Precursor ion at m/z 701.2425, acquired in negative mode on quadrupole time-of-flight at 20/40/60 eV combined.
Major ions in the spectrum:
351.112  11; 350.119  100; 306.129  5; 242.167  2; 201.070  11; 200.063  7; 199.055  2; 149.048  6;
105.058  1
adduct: [2M-H]-
neutral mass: 351.1253
formula: C16H21N3O4S
fragments: 201.070 C8H13N2O2S-
smiles: CCc1nn(C)c(CC)c1S(=O)(=O)N(C)c1ccc(C(=O)O)cc1
